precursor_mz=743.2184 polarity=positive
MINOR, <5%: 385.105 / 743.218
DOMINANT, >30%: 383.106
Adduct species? [2M+Na]+
What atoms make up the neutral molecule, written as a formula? C18H20N2O4S
Which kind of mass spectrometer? Bruker timsTOF Pro 2
Which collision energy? 20 eV
Collision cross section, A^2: 261.0
